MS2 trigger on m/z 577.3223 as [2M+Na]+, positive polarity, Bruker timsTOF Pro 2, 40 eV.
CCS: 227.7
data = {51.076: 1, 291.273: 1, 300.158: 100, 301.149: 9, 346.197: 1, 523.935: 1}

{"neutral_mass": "277.1678", "formula": "C16H23NO3"}
